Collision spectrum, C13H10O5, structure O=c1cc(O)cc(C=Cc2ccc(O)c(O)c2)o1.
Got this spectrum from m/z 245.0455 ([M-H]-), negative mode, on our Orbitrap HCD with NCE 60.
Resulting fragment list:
- LOW, below 5%: 109.0292,161.0243,183.0456
- MID, 5-30%: 41.0029,65.0029,113.0395,115.0551,133.0294,134.0372,141.0345,158.0373
- HIGH, above 30% of base peak: 130.0422,131.0500,135.0450,159.0451
